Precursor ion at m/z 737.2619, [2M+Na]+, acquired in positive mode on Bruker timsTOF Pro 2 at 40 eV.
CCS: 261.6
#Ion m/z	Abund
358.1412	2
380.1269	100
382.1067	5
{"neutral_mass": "357.1376", "formula": "C20H20FNO4"}
